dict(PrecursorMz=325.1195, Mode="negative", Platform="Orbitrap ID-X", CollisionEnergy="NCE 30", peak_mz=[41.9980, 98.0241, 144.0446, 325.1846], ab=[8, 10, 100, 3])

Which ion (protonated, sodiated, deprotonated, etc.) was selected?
[M-H]-
Formulas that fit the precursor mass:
C18H18N2O4 (+0.4 ppm), C11H24ClN4O3P (-2.1 ppm), C14H22F3O3P (+2.8 ppm), C13H18F4N2O3 (+4.4 ppm); 26 CHNOPSFCl formulas within 5 ppm
Formula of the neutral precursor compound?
C18H18N2O4
For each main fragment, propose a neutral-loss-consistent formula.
98.0241 C4H4NO2-; 41.9980 CNO-
Key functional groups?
amide; alcohol; benzene ring; furan
Annotation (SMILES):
CC(O)(CNC(=O)c1cc(-c2ccccc2)on1)Cc1ccco1
